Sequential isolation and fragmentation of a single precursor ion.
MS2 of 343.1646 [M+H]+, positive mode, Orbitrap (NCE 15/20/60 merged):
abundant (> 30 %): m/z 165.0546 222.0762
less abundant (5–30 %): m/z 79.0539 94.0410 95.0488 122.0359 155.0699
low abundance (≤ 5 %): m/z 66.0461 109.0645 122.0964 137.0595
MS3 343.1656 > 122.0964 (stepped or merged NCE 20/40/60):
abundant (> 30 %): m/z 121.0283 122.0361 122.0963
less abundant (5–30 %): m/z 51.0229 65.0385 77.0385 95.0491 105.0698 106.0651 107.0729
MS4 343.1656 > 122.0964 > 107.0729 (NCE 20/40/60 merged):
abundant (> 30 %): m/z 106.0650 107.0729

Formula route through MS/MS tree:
C19H23N2O4+ -(C11H11NO4)-> C8H12N+ -(CH3)-> C7H9N+
1. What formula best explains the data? C19H22N2O4
2. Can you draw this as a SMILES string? COc1ccc(C(=O)NCC(=O)Nc2cc(C)cc(C)c2)cc1OC
